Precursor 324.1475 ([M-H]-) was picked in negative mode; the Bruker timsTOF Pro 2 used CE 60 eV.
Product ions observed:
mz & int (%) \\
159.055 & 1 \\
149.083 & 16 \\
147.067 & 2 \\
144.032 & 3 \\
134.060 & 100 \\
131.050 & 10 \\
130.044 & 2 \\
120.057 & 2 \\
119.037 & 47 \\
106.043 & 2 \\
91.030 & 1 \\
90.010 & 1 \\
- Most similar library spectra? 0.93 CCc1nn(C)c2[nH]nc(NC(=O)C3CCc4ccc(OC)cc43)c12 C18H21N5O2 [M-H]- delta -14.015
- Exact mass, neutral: 325.1539
- Candidate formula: C17H19N5O2
- Which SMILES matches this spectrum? CCc1nn(C)c2n[nH]c(NC(=O)C3CCc4cccc(O)c43)c12
- Identify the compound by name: N-{4-ethyl-6-methyl-1H,6H-[1,2]diazolo[3,4-c]pyrazol-3-yl}-7-hydroxy-2,3-dihydro-1H-indene-1-carboxamide
